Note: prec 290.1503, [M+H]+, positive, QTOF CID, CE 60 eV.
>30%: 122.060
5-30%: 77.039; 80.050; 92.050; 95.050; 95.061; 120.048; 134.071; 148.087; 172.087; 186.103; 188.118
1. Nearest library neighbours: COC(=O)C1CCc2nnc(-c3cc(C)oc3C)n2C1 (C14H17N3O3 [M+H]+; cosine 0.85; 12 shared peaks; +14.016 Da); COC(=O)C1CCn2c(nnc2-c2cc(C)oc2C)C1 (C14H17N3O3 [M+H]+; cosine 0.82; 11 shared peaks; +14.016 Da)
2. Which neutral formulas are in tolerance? C8H19N9OS (-1.1 ppm), C15H19N3O3 (+1.3 ppm), C13H21F2N3S (+2.1 ppm), C10H19F4N3O2 (+5.8 ppm); 19 CHNOPSFCl formulas within 10 ppm
3. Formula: C15H19N3O3
4. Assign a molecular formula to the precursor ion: C15H20N3O3+
5. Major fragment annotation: 186.103 C11H12N3+; 172.087 C10H10N3+; 134.071 C7H8N3+; 95.050 C6H7O+; 77.039 C6H5+
6. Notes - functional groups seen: ester; methoxy; furan
7. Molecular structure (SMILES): COC(=O)C1CCc2nnc(-c3cc(C)oc3C)n2CC1
